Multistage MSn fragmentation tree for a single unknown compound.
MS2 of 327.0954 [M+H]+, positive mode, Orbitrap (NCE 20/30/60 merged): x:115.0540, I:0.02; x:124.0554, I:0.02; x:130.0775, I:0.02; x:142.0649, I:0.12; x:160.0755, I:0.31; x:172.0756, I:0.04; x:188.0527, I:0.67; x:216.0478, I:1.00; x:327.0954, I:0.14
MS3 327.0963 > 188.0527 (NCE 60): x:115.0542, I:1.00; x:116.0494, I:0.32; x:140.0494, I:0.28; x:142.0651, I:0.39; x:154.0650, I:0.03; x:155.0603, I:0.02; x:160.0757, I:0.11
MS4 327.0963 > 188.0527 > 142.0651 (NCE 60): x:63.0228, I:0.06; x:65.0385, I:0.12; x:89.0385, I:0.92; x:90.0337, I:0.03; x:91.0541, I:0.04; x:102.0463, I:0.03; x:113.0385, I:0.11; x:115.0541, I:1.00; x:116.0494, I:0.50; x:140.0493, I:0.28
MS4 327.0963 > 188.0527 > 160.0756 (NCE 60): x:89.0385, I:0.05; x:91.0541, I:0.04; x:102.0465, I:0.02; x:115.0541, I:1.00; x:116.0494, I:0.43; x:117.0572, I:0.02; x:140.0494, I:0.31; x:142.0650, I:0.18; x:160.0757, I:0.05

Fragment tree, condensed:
C18H16FN2OS+ -(C7H6FNO)-> C11H10NS+ -(CH2S)-> C10H8N+
formula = C18H15FN2OS
smiles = Cc1cc(SCC(=O)Nc2ccccc2F)nc2ccccc12
